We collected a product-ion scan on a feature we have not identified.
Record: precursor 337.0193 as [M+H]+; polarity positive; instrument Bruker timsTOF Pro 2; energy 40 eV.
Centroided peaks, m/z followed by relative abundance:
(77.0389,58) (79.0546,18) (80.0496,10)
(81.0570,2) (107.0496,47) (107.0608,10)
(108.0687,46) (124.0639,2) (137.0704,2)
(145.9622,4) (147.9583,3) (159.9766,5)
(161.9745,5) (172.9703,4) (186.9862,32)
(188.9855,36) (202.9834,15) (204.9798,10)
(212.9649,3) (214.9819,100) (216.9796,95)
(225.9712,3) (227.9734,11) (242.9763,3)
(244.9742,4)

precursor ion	C14H14BrN2O3+
fragments	214.9819 C7H8BrN2O+; 107.0496 C7H7O+; 77.0389 C6H5+
formula	C14H13BrN2O3
name	N-(5-bromo-1-methyl-2-oxo-1,2-dihydropyridin-3-yl)-2-phenoxyacetamide
smiles	Cn1cc(Br)cc(NC(=O)COc2ccccc2)c1=O
